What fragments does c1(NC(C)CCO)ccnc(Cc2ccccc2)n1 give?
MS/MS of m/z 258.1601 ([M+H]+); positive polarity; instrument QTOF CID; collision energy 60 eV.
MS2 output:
69.0455; 2 / 81.0455; 9 C4H5N2+ / 91.0550; 100 C7H7+ / 115.0548; 5 / 118.0664; 3 / 169.0768; 4 C11H9N2+ / 184.0878; 2 C11H10N3+ / 186.1035; 9 C11H12N3+
